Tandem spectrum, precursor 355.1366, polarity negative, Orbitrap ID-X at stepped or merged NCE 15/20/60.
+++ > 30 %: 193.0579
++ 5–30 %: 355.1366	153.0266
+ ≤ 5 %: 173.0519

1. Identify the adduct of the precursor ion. [M-H]-
2. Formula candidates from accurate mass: C12H15F3N10 (+1.5 ppm), C15H23F3O6 (-2.2 ppm), C19H18F2N4O (-2.8 ppm), C19H23F3OS (+4.8 ppm); 40 CHNOPSFCl formulas within 5 ppm
3. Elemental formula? C19H18F2N4O
4. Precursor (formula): C19H17F2N4O-
5. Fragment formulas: 193.0579 C10H7F2N2-; 173.0519 C10H6FN2-
6. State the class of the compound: Haloquinolines
7. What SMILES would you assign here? Cc1cc(NC(=O)Nc2ccc(N(C)C)cc2)c2cc(F)cc(F)c2n1
